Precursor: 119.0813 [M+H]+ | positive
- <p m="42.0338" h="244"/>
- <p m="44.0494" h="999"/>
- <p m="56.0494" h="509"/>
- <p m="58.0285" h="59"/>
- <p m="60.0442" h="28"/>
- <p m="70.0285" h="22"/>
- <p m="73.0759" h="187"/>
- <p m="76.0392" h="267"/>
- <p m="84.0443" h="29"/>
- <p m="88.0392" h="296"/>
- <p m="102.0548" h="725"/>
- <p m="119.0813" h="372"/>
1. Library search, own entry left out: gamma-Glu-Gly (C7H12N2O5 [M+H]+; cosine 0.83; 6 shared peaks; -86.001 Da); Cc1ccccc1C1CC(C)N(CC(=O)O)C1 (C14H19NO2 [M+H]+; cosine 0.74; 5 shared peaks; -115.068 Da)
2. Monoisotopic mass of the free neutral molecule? 118.0742
3. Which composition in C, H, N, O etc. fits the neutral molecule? C4H10N2O2
4. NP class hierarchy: Amino acids and Peptides > Small peptides
5. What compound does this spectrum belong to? alpha-Amino-beta-methylaminopropionic acid
6. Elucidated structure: CNCC(N)C(=O)O
7. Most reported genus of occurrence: Cycas
8. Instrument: Orbitrap ID-X, MSn scans merged into one pseudo-MS2
9. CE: stepped or merged NCE 15/20/40/60
